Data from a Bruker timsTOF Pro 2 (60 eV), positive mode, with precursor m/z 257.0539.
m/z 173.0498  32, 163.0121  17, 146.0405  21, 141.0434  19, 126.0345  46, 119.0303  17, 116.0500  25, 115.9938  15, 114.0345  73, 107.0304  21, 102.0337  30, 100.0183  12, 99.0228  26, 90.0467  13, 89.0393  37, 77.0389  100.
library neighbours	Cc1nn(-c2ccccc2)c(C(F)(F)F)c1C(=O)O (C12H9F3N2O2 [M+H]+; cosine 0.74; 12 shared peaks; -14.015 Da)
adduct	[M+H]+
formula	C11H7F3N2O2
name	1-phenyl-5-(trifluoromethyl)-1H-pyrazole-4-carboxylic acid
smiles	c1ccccc1-n1ncc(C(=O)O)c1C(F)(F)F
